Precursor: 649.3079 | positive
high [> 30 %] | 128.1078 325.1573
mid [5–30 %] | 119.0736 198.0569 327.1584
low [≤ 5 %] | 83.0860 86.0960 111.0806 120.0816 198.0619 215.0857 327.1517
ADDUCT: [2M+H]+
FORMULA: C16H24N2O3S
FRAGMENTS: 325.1573 C16H25N2O3S+, 198.0569 C9H12NO2S+, 128.1078 C7H14NO+, 119.0736 C8H9N+, 111.0806 C7H11O+, 83.0860 C6H11+
SMILES: CC(NC(=O)CC(C)C1CC1)c1ccccc1NS(C)(=O)=O
INSTRUMENT: Bruker timsTOF Pro 2
COLLISION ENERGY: stepped 20/40/60 eV
CCS: 247.2
